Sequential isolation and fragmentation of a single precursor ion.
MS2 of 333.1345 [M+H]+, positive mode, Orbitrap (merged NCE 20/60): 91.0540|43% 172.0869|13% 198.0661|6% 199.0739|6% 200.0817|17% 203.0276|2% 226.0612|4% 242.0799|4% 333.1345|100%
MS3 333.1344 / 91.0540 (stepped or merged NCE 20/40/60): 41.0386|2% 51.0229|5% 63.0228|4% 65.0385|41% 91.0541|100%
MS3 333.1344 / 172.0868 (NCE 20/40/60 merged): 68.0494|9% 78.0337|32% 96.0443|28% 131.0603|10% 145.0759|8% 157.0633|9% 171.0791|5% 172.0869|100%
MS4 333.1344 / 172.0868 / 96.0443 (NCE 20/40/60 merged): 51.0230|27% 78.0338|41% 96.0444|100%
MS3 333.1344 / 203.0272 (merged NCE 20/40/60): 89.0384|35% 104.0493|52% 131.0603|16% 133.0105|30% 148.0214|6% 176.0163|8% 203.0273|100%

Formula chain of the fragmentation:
C19H17N4O2+, minus C12H10N4O2 gives C7H7+
C19H17N4O2+, minus C9H7NO2 gives C10H10N3+
Elemental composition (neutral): C19H16N4O2. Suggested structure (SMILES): Cn1c(C(=O)NCc2ccccc2)cc2c(=O)n3ccccc3nc21. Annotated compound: N-benzyl-1-methyl-4-oxo-1,4-dihydropyrido[1,2-a]pyrrolo[2,3-d]pyrimidine-2-carboxamide.
